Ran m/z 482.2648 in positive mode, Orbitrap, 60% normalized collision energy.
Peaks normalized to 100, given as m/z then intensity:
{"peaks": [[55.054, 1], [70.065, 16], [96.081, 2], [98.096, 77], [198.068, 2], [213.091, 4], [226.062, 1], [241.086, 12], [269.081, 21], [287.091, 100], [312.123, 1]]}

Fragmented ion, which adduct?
[M+H]+
Mass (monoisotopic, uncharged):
481.2577
What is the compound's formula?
C27H35N3O5
What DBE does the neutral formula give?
12
What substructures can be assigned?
amide; methoxy; tertiary amine; benzene ring; piperidine
Identify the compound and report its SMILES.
CCC(=O)N1CCOc2c(cc(-c3cc(OC)cc(OC)c3)cc2C(=O)NC2CCCN(C)C2)C1
